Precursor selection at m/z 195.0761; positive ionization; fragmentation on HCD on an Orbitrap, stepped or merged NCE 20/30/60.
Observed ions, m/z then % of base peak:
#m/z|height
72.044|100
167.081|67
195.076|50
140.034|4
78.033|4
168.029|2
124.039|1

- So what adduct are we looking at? [M+H]+
- Molecular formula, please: C9H10N2O3
- Connectivity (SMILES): CN(C)C(=O)c1ccc(C(=O)O)nc1
